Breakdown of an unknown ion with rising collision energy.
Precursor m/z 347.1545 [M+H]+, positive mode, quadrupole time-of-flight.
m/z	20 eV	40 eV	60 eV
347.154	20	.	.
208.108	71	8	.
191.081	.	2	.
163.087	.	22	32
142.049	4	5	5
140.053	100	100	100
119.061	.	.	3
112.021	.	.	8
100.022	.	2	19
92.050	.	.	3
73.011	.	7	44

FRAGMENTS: 208.108 C10H14N3O2+; 163.087 C9H11N2O+; 140.053 C7H10NS+; 100.022 C4H6NS+
FORMULA: C17H22N4O2S
NAME: N-[2-(5-methyl-1,3-thiazol-2-yl)propan-2-yl]-4-(morpholin-4-yl)pyridine-2-carboxamide
SMILES: Cc1cnc(C(C)(C)NC(=O)c2cc(N3CCOCC3)ccn2)s1
